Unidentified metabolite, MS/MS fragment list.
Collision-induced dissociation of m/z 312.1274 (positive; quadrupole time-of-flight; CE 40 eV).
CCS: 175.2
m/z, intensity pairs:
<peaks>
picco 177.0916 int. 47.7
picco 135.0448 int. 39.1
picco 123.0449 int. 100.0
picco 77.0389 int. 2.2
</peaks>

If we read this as [M+H]+, the neutral should be 312.1274 - 1.0073 = 311.1201 Da.
33 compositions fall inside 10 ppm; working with C15H21NO4S (+3.2 ppm; RDBE 6).
My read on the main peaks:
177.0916 C11H13O2+, loss of C4H9NO2S
135.0448 C8H7O2+, loss of C7H15NO2S
123.0449 C7H7O2+, loss of C8H15NO2S
Fragmentation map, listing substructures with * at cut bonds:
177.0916 *Cc1ccc2c(c1)OCCCCO2
Identified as C1(S(C)(=O)=O)CN(Cc2ccc3c(c2)OCCCCO3)C1 (molecular formula C15H21NO4S).
